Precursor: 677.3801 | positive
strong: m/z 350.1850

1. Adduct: [2M+Na]+
2. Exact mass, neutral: 327.1947
3. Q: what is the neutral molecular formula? C19H25N3O2
4. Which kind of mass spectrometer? Bruker timsTOF Pro 2
5. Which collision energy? 40 eV
6. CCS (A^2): 273.2
